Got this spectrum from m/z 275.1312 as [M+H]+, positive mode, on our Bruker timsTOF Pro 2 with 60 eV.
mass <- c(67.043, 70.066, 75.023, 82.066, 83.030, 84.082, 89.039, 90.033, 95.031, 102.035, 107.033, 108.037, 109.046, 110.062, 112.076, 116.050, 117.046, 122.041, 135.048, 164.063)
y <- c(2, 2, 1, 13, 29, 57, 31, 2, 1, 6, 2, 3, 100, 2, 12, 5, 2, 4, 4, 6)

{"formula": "C14H15FN4O", "smiles": "CN1CCCC(n2cc(-c3ccccc3F)nn2)C1=O"}
